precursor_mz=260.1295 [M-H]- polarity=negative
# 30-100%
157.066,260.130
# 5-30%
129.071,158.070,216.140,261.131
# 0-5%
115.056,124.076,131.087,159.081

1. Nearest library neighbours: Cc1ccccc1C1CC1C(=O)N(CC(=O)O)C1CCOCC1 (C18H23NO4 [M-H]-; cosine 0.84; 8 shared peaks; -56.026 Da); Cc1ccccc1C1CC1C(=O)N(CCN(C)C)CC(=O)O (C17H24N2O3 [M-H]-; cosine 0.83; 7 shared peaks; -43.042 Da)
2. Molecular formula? C15H19NO3
3. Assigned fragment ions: 216.140 C14H18NO-, 159.081 C11H11O-, 157.066 C11H9O-, 129.071 C10H9-
4. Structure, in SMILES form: CCN(CC(=O)O)C(=O)C1CC1c1ccccc1C
5. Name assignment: 2-{N-ethyl-1-[2-(2-methylphenyl)cyclopropyl]formamido}acetic acid
6. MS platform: Bruker timsTOF Pro 2
7. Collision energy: stepped 20/40/60 eV
8. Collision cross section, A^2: 166.2
